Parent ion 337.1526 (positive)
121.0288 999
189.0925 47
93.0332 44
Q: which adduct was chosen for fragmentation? [M+Na]+. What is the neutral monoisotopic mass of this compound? 314.1630. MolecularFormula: C18H22N2O3. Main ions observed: 189.0925 C12H13O2+; 121.0288 C7H5O2+; 93.0332 C6H5O+. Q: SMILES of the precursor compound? Cc1cc(CN(C)C(=O)c2ccc(OC3CCCC3)cc2)no1. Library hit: 4-(cyclopentyloxy)-N-methyl-N-[(5-methyl-1,2-oxazol-3-yl)methyl]benzamide. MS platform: Bruker timsTOF Pro 2. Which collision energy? 40 eV. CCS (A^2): 194.2.
